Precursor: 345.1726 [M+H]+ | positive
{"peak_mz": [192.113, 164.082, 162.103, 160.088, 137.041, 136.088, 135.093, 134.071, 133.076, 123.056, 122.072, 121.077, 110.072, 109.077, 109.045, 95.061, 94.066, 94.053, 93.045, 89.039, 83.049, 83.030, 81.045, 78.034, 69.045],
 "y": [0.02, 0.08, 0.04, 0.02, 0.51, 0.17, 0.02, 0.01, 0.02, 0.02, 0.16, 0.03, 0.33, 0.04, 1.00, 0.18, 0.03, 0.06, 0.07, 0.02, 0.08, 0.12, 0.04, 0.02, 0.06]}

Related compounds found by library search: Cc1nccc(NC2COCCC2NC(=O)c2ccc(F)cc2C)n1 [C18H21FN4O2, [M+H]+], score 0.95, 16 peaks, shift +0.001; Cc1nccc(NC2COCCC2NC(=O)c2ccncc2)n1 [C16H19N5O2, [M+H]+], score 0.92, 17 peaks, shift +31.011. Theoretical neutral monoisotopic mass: 344.1649. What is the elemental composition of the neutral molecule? C18H21FN4O2. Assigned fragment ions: 137.041 C8H6FO+; 109.045 C7H6F+; 95.061 C5H7N2+. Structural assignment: C1(NC(=O)c2cccc(F)c2C)CCOCC1Nc1ccnc(C)n1. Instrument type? Bruker timsTOF Pro 2. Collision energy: 60 eV. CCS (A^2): 186.9.
